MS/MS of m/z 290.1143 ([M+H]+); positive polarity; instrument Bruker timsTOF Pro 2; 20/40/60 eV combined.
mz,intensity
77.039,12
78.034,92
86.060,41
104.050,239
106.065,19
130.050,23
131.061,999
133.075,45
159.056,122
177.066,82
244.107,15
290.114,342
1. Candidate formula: C14H15N3O4
2. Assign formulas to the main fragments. 159.056 C9H7N2O+; 133.075 C8H9N2+; 131.061 C8H7N2+; 86.060 C4H8NO+; 78.034 C5H4N+
3. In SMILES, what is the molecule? c1nn2ccccc2c1CC(=O)N1CCOCC1C(=O)O
